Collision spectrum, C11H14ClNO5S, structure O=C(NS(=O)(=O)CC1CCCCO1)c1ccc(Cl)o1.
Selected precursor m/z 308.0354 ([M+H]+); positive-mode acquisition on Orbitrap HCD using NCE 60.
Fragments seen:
ProductMz | RA | Ion
---: | ---: | ---:
41.038 | 2 | C3H5+
43.018 | 10 | C2H3O+
53.038 | 5 | C4H5+
55.018 | 6 | C3H3O+
55.054 | 9 | C4H7+
57.033 | 4 | C3H5O+
58.065 | 9 | 
71.049 | 3 | C4H7O+
72.984 | 26 | C3H2Cl+
79.054 | 23 | C6H7+
81.070 | 40 | C6H9+
97.064 | 5 | C6H9O+
100.978 | 4 | C4H2ClO+
128.973 | 100 | C5H2ClO2+
